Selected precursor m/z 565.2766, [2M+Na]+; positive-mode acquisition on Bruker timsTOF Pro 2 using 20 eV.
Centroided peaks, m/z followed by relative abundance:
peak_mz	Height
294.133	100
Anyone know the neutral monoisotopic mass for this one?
271.1433
Formula:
C14H17N5O
Annotated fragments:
294.133 C14H17N5NaO+
